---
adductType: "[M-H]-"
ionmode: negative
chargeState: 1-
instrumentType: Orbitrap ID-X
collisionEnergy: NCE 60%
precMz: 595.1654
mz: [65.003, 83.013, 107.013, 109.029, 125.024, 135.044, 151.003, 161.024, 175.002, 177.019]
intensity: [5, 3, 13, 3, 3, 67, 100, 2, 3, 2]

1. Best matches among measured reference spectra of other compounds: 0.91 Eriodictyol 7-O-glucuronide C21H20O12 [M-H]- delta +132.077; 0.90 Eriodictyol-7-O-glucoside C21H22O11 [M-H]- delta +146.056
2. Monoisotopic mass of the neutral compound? 596.1741
3. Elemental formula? C27H32O15
4. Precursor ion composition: C27H31O15-
5. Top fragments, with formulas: 151.003 C7H3O4-, 135.044 C8H7O2-, 109.029 C6H5O2-, 107.013 C6H3O2-, 65.003 C4HO-
6. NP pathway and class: Shikimates and Phenylpropanoids > Flavonoids
7. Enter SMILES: CC1OC(OC2C(Oc3cc(O)c4c(c3)OC(c3ccc(O)c(O)c3)CC4=O)OC(CO)C(O)C2O)C(O)C(O)C1O
8. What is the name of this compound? Neoeriocitrin
9. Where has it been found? Citrus maxima, Citrus trifoliata, Citrus wilsonii, Citrus reticulata and 4 more
